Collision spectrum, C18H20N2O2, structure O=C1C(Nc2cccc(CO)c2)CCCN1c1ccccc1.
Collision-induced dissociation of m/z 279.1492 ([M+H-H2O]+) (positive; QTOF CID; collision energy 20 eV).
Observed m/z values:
30-100%: m/z 144.081 [C10H10N+], 146.097 [C10H12N+], 158.097 [C11H12N+], 251.155 [C17H19N2+]
5-30%: m/z 106.066 [C7H8N+], 132.081 [C9H10N+], 143.073 [C10H9N+], 233.109 [C16H13N2+], 261.139 [C18H17N2+], 279.149 [C18H19N2O+]
0-5%: m/z 108.080 [C7H10N+], 160.111 [C11H14N+], 174.093 [C11H12NO+]
Ion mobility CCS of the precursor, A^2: 161.7
